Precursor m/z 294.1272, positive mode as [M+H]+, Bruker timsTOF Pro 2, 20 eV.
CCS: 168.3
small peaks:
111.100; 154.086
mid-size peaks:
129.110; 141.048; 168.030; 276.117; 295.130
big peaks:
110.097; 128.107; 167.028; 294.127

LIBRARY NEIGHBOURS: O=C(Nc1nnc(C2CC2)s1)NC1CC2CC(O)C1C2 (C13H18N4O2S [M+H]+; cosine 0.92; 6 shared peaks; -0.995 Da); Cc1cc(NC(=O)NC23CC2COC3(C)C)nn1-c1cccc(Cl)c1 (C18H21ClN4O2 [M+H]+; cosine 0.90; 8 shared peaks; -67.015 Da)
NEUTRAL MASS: 293.1198
FORMULA: C14H19N3O2S
FRAGMENTS: 276.117 C14H18N3OS+; 167.028 C7H7N2OS+; 154.086 C8H12NO2+; 141.048 C6H9N2S+; 128.107 C7H14NO+; 110.097 C7H12N+
GROUPS: alcohol, urea, thioether, pyridine, piperidine
SMILES: CSc1ccc(NC(=O)N2CCCC3CC32CO)nc1
